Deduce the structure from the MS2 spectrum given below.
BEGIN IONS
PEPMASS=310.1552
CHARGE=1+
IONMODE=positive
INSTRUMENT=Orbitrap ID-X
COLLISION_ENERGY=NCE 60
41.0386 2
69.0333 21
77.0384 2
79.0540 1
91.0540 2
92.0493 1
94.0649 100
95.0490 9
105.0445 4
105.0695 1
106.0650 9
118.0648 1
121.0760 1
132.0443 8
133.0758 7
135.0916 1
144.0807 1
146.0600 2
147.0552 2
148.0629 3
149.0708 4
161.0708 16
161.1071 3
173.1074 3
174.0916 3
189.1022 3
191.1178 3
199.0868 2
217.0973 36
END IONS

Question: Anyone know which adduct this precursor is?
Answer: [M+H]+
Question: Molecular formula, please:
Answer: C18H19N3O2
Question: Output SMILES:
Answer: Cc1ccc(NC(=O)Nc2ccccc2)cc1N1CCCC1=O
